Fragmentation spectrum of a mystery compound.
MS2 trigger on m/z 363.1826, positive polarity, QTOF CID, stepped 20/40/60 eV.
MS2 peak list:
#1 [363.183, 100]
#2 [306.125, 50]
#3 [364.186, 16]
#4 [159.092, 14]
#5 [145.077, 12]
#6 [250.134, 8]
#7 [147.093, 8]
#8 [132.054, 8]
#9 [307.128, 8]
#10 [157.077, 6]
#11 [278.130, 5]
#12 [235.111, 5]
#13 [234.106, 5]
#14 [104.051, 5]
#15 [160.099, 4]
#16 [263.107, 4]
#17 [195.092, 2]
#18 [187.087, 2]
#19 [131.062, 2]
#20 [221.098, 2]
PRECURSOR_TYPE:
[M+H]+
What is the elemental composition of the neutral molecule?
C21H22N4O2
What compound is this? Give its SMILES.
CCc1nc2ccccc2n1CC(=O)Nc1cccc(C(=O)NC2CC2)c1
